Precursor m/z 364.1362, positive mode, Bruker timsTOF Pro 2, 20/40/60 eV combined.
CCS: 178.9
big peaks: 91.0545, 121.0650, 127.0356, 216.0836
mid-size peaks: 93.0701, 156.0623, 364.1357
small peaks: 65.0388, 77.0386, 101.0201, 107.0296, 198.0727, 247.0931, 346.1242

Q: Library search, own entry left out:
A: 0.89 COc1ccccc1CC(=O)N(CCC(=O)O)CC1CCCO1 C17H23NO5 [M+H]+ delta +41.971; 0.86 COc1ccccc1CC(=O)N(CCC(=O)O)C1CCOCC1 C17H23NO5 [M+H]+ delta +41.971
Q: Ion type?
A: [M+H]+
Q: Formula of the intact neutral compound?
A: C19H19F2NO4
Q: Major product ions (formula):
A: 216.0836 C10H12F2NO2+; 156.0623 C8H8F2N+; 127.0356 C7H5F2+; 121.0650 C8H9O+; 91.0545 C7H7+
Q: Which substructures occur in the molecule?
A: carboxylic acid, amide, methoxy, benzene ring, aryl fluoride
Q: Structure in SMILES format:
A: COc1ccccc1CC(=O)N(CCC(=O)O)Cc1cccc(F)c1F
Q: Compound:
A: 3-{N-[(2,3-difluorophenyl)methyl]-2-(2-methoxyphenyl)acetamido}propanoic acid
